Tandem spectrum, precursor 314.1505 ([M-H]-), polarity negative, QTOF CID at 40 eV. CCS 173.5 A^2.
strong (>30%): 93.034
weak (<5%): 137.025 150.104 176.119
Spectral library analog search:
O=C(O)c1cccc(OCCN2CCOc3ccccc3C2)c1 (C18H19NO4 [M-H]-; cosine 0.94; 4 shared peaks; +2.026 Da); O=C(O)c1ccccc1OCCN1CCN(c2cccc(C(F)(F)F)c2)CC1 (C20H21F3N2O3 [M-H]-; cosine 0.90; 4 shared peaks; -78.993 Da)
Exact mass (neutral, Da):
315.1583
Predicted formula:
C17H21N3O3
Assign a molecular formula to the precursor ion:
C17H20N3O3-
Identify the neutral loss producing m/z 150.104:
C9H8O3
Which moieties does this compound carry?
carboxylic acid, tertiary amine, benzene ring, piperidine, pyrazole
Name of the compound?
2-{2-[3-(1H-pyrazol-5-yl)piperidin-1-yl]ethoxy}benzoic acid
What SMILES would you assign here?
O=C(O)c1ccccc1OCCN1CCCC(c2ccn[nH]2)C1
